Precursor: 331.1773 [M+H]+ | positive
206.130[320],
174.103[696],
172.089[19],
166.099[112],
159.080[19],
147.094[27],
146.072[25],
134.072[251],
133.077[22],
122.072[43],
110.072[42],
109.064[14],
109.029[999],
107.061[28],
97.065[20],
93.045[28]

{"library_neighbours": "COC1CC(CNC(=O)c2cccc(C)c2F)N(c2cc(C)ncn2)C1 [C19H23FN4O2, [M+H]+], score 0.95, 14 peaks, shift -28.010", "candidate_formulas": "C12H25F3N4OS (-0.3 ppm), C17H22N4O3 (+2.5 ppm), C13H27FO8 (+3.1 ppm), C14H23F5N2O (-9.2 ppm), C10H27N4O6P (+9.7 ppm); 39 CHNOPSFCl formulas within 10 ppm", "formula": "C17H22N4O3", "smiles": "COC1CC(CNC(=O)c2cocc2C)N(c2cc(C)ncn2)C1", "name": "N-{[(2S,4S)-4-methoxy-1-(6-methylpyrimidin-4-yl)pyrrolidin-2-yl]methyl}-4-methylfuran-3-carboxamide", "instrument": "Bruker timsTOF Pro 2", "collision_energy": "40 eV", "ccs": "177.2"}
